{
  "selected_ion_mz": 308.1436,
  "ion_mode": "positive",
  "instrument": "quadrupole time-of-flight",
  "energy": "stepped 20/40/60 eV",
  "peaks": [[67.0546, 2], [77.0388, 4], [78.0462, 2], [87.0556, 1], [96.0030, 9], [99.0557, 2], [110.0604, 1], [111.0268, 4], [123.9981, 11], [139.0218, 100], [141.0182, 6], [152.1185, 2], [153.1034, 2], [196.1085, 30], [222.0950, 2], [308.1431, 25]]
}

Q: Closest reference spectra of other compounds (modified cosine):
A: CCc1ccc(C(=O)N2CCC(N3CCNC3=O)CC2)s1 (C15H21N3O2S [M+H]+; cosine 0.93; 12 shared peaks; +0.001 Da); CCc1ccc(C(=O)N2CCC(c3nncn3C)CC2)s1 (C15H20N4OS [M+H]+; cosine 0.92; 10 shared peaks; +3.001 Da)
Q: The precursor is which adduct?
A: [M+H]+
Q: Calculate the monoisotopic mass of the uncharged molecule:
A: 307.1354
Q: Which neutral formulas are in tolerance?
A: C13H26NO3PS (-2.5 ppm), C15H21N3O2S (+2.9 ppm), C7H20ClF2N7O2 (+9.2 ppm); 31 CHNOPSFCl formulas within 10 ppm
Q: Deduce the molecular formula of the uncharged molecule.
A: C15H21N3O2S
Q: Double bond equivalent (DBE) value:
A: 7
Q: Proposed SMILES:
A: CCc1ccc(C(=O)N2CCCC(N3CCNC3=O)C2)s1
